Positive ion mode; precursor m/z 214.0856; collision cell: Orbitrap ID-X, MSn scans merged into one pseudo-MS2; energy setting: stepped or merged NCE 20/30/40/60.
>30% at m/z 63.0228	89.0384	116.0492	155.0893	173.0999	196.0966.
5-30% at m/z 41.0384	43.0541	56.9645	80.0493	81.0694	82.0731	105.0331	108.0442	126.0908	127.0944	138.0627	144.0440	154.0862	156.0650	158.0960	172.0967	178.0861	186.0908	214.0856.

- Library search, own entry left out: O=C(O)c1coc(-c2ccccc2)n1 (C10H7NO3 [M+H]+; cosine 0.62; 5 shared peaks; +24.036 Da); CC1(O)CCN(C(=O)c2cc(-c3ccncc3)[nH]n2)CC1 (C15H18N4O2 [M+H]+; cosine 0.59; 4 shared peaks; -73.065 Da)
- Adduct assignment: [M+H-H2O]+
- So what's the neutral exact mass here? 231.0895
- Formulas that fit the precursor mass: C8H14ClN5O (+0.9 ppm), C7H14N5O2P (+1.6 ppm), C11H15F2NS (-1.9 ppm), C13H13NO3 (-2.8 ppm), C6H10FN7O2 (+3.8 ppm); 7 CHNOPSFCl formulas within 5 ppm
- State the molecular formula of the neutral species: C13H13NO3
- Formula, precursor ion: C13H12NO2+
- What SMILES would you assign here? CC(C)c1oc(-c2ccccc2)nc1C(=O)O
